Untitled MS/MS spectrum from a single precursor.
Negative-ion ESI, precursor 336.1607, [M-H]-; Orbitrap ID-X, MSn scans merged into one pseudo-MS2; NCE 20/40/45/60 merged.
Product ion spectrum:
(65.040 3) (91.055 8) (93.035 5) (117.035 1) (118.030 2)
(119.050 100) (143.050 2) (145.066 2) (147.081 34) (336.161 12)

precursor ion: C21H22NO3-
formula: C21H23NO3
smiles: COc1cccc(C2(NC(=O)C3CCCc4c(O)cccc43)CC2)c1
